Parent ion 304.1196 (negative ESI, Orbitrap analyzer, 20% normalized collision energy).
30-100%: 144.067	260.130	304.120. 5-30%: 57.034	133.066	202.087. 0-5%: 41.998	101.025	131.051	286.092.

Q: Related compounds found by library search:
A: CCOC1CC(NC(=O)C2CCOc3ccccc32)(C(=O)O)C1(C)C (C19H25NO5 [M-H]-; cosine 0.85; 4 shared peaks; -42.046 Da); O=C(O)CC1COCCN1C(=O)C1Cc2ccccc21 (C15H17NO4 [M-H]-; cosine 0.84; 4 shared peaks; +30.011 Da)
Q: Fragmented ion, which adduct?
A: [M-H]-
Q: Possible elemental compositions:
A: C16H19NO5 (+1.8 ppm), C14H21F2NO2S (+2.5 ppm), C9H17ClFN9 (-3.5 ppm), C11H20ClF4N3 (-4.3 ppm), C11H20ClN5O3 (+4.6 ppm); 15 CHNOPSFCl formulas within 5 ppm
Q: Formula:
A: C16H19NO5
Q: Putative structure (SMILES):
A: O=C(C1OCCc2ccccc21)N1CCOCC1CC(=O)O
